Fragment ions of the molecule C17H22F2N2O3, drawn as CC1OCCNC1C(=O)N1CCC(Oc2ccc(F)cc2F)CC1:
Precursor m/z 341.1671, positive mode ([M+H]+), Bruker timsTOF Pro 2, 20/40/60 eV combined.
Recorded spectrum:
large, over 30%: 100.076 [C5H10NO+], 214.105 [C11H14F2NO+], 341.168 [C17H23F2N2O3+]
medium, 5 to 30%: 82.066 [C5H8N+], 84.082 [C5H10N+]
small, up to 5%: 72.082 [C4H10N+], 80.050
